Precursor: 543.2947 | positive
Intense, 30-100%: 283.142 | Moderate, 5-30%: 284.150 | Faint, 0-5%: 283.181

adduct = [2M+Na]+
formula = C15H20N2O2
instrument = Bruker timsTOF Pro 2
collision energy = 20 eV
ccs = 235.3
